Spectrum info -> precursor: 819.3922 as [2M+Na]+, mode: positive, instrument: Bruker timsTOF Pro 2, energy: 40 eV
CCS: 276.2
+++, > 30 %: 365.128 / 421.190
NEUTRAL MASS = 398.2017
FORMULA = C20H28F2N2O4
PRECURSOR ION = C40H56F4N4NaO8+
GROUPS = ester, amide, tertiary amine, benzene ring, piperidine
SMILES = CN(CC(=O)OC(C)(C)C)C1CCN(C(=O)c2ccc(OC(F)F)cc2)CC1
